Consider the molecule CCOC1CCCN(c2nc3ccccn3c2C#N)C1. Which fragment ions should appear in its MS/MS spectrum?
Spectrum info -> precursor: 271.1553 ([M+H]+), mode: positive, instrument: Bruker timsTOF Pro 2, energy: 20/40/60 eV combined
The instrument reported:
m/z	Intensität
225.114	100.0
197.083	30.1
171.067	24.6
169.052	19.8
78.034	17.5
271.156	16.2
183.070	5.7
170.072	5.7
144.056	5.4
143.050	5.3
184.078	4.9
209.083	4.7
158.062	4.5
157.065	4.4
142.040	3.6
159.066	2.5
156.056	2.5
208.085	2.3
90.034	2.2
CCS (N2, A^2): 161.2
